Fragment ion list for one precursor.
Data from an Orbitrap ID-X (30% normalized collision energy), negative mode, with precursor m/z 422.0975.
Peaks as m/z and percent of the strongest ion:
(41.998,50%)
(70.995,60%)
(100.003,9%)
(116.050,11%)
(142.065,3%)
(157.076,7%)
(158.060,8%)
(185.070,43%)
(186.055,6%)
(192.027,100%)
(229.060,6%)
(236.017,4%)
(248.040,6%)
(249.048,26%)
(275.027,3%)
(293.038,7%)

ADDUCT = [M-H]-
FRAGMENTS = 192.027 C10H7FNS-, 185.070 C11H9N2O-, 116.050 C8H6N-, 100.003 C3H2NO3-, 41.998 CNO-
FORMULA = C22H18FN3O3S
SMILES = Cc1nc(-c2ccccc2F)sc1C(=O)NC(Cc1c[nH]c2ccccc12)C(=O)O
